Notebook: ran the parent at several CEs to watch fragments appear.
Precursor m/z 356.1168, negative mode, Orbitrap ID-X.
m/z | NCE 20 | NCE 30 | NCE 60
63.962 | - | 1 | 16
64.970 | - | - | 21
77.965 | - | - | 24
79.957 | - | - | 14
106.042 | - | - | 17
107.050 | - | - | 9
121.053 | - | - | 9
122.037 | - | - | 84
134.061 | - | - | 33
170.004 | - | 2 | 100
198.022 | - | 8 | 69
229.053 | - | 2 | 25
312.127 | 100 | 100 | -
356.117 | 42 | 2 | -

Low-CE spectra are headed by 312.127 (C15H22NO4S-); high-CE spectra are headed by 170.004 (C7H6O3S-).
{"adduct": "[M-H]-", "fragments": "312.127 C15H22NO4S-, 229.053 C10H13O4S-, 198.022 C8H8NO3S-, 170.004 C7H6O3S-, 106.042 C7H6O-, 79.957 O3S-, 77.965 NO2S-, 64.970 HO2S-", "formula": "C16H23NO6S", "smiles": "COCCOc1ccc(S(=O)(=O)N2CCCC(C(=O)O)C2)cc1C"}
